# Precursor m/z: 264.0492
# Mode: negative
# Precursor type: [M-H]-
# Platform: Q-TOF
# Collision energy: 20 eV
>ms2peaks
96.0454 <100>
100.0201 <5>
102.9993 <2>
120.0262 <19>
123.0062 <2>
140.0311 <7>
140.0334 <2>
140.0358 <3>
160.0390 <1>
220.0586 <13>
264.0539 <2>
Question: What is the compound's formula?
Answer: C10H10F3NO4
Question: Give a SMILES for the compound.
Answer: O=C(CCC(F)(F)F)NCc1ccc(C(=O)O)o1
